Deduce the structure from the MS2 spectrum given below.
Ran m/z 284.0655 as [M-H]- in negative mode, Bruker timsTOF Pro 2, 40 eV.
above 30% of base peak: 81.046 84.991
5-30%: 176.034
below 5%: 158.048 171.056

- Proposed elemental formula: C12H10F3N3O2
- What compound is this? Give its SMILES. c1(C(=O)Nc2cccc(OC(F)(F)F)c2)c[nH]c(C)n1
